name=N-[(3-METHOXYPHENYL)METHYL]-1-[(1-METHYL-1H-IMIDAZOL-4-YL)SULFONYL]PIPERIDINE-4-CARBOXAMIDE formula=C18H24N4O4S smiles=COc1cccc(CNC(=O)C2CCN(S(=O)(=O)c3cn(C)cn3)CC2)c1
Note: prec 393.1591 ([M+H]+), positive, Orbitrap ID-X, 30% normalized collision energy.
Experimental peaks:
1) 393.1593 : 259 C18H25N4O4S+
2) 271.0862 : 75 C10H15N4O3S+
3) 256.0752 : 889 C10H14N3O3S+
4) 228.0802 : 999 C9H14N3O2S+
5) 203.1179 : 58 C12H15N2O+
6) 174.0333 : 324 C5H8N3O2S+
7) 163.0172 : 26
8) 162.0331 : 87 C4H8N3O2S+
9) 147.0223 : 36 C4H7N2O2S+
10) 138.0915 : 22 C8H12NO+
11) 131.0273 : 132
12) 129.0117 : 49 C4H5N2OS+
13) 121.0647 : 796 C8H9O+
14) 113.0168 : 26
15) 110.0599 : 89 C6H8NO+
16) 83.0602 : 150 C4H7N2+
